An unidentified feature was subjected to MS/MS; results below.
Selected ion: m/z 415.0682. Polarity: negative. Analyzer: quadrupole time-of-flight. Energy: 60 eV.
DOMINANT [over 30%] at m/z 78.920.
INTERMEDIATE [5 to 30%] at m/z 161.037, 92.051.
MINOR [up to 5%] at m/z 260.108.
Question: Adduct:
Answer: [M-H]-
Question: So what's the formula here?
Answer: C20H21BrN2O3
Question: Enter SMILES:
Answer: O=C(Nc1cccc(C(=O)NC2CCC(O)CC2)c1)c1cccc(Br)c1
